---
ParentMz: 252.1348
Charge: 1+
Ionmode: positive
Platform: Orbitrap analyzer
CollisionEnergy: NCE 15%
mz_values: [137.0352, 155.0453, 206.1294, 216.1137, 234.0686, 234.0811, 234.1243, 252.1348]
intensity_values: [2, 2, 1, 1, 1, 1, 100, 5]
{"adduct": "[M+H]+", "neutral_mass": "251.1270", "candidate_formulas": "C12H17N3O3 (+2.1 ppm), C9H18FN3O4 (-2.4 ppm), C10H19F2N3S (+3.0 ppm), C10H22NO4P (-4.5 ppm)", "formula": "C12H17N3O3", "fragments": "234.1243 C12H16N3O2+", "neutral_losses": "H2O (water) to 234.1243", "groups": "carboxylic acid; amide; piperidine; pyrazole", "smiles": "CC1CCN(C(=O)c2c(C(=O)O)cnn2C)CC1"}
